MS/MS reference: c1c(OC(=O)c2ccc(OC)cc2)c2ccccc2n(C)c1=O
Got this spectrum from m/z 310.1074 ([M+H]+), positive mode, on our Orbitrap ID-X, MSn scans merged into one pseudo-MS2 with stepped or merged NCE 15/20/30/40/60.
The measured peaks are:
51.023 170
53.038 33
54.046 29
63.023 116 C5H3+
64.031 163 C5H4+
77.038 411 C6H5+
79.054 44 C6H7+
92.025 377 C6H4O+
95.049 273 C6H7O+
107.049 29 C7H7O+
125.059 93 C7H9O2+
135.044 999 C8H7O2+
310.107 125 C18H16NO4+
